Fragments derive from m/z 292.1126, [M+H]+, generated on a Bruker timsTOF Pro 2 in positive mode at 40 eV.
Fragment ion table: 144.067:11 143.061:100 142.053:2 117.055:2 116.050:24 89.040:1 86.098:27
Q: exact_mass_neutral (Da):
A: 291.1041
Q: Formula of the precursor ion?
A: C14H18N3O2S+
Q: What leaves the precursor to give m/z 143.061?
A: C5H11NO2S
Q: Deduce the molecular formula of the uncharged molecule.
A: C14H17N3O2S
Q: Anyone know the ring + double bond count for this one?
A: 8
Q: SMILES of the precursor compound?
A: O=S(=O)(Nc1cccc2cccnc12)N1CCCCC1
